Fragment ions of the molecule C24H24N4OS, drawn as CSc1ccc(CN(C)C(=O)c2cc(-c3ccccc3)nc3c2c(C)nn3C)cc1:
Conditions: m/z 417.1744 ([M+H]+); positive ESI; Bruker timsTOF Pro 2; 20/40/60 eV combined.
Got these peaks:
Mass	122.0190	137.0426	180.0811	208.0877	222.1028	223.1109	224.1183	279.1241	417.1754
Height	10	62	7	8	6	27	38	7	100
